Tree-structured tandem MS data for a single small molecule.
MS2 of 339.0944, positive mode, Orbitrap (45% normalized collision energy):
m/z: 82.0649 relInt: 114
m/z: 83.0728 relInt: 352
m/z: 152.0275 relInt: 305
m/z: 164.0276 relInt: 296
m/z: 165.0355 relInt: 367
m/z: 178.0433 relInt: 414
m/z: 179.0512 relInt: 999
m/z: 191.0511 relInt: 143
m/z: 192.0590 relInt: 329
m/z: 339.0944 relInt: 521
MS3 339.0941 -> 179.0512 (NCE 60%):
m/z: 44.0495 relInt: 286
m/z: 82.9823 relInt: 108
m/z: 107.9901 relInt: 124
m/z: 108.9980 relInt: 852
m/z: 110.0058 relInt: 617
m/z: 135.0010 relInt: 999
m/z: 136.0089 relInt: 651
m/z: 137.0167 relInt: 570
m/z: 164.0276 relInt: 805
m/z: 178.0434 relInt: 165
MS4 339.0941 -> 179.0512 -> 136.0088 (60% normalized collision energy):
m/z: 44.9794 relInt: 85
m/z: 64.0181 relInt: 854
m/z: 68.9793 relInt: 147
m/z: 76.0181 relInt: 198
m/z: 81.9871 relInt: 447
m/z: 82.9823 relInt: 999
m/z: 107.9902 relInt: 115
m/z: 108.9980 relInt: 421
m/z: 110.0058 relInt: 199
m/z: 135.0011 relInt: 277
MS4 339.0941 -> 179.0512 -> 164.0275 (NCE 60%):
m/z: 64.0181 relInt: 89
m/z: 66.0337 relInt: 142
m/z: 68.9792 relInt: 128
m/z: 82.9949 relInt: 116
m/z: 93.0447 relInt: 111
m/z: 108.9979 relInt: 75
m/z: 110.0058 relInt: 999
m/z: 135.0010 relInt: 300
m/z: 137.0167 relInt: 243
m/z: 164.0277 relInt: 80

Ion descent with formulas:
C14H19N4O2S2+ -(C6H10NO2S)-> C8H9N3S+ -(C2H5N)-> C6H4N2S+
C14H19N4O2S2+ -(C6H10NO2S)-> C8H9N3S+ -(CH3)-> C7H6N3S+
Question: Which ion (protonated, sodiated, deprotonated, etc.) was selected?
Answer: [M+H]+
Question: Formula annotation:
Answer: C14H18N4O2S2
Question: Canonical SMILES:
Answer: O=S(=O)(C1CC1)N1CCCN(c2ncnc3sccc23)CC1
